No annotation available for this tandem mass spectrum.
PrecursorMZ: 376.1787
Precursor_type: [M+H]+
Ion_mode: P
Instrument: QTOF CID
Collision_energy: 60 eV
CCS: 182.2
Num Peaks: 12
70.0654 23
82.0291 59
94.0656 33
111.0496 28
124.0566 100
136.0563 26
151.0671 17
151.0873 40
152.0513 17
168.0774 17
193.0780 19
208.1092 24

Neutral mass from [M+H]+: 376.1787 - 1.0073 = 375.1714 Da.
Of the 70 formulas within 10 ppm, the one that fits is C18H22FN5O3 (+2.0 ppm, RDBE 10).
Observed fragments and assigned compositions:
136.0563 C8H7FN+, loss of C10H16N4O3
124.0566 C7H7FN+, loss of C11H16N4O3
94.0656 C6H8N+, loss of C12H15FN4O3
82.0291 C4H4NO+, loss of C14H19FN4O2
70.0654 C4H8N+, loss of C14H15FN4O3; pyrrolinium (proline/pyrrolidine immonium)
Substructures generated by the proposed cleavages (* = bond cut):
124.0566 *CCc1cncc(F)c1
94.0656 *Cc1cncc(*)c1
70.0654 *C1CCN(*)C1
Identified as Cn1c(N2CCC(NC(=O)CCc3cncc(F)c3)C2)cc(=O)n(C)c1=O (molecular formula C18H22FN5O3).
